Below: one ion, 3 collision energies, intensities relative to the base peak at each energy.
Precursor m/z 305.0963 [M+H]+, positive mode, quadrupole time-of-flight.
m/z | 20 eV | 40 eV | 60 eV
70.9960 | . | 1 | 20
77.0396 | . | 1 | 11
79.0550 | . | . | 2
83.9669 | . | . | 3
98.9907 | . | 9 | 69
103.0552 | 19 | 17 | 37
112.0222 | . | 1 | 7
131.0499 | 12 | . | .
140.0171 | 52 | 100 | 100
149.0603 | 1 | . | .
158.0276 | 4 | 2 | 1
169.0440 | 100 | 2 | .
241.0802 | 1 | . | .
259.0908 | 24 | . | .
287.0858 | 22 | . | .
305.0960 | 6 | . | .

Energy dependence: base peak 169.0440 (C7H9N2OS+) at low CE -> 140.0171 (C6H6NOS+) at high CE.
1. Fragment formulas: 287.0858 C15H15N2O2S+; 259.0908 C14H15N2OS+; 169.0440 C7H9N2OS+; 140.0171 C6H6NOS+; 131.0499 C9H7O+; 103.0552 C8H7+; 77.0396 C6H5+
2. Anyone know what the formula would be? C15H16N2O3S
3. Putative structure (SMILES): Cc1nc(C(=O)NCC(C(=O)O)c2ccccc2)c(C)s1
4. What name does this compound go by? 3-[(2,5-dimethyl-1,3-thiazol-4-yl)formamido]-2-phenylpropanoic acid
